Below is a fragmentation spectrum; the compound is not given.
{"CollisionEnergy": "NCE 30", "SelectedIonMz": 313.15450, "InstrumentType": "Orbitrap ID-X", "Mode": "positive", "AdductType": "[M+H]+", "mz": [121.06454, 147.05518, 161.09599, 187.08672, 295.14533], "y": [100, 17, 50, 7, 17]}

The [M+H]+ assignment implies a neutral mass of 313.15450 - 1.0073 = 312.1472 Da.
5 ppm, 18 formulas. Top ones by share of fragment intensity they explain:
C18H20N2O3 -0.5 ppm, 100%
C11H20N8OS -2.7 ppm, 100%
C15H21FN2O4 -4.2 ppm, 96%
Coverage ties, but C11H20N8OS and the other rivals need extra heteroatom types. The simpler C18H20N2O3 is right (-0.5 ppm; RDBE 10).
Fragment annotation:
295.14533 C18H19N2O2+, loss of water (H2O)
187.08672 C11H11N2O+, loss of C7H10O2
161.09599 C11H13O+, loss of C7H8N2O2
147.05518 C8H7N2O+, loss of C10H14O2
121.06454 C8H9O+, loss of C10H12N2O2; methoxybenzyl
Possible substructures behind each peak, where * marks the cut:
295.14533 *C(C)(CNc1nc2ccccc2o1)Cc1ccc(OC)cc1
187.08672 *CC(*)(C)CNc1nc2ccccc2o1
161.09599 *CC(*)(C)Cc1ccc(OC)cc1
147.05518 *CNc1nc2ccccc2o1
Output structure COc1ccc(CC(C)(O)CNc2nc3ccccc3o2)cc1, formula C18H20N2O3.
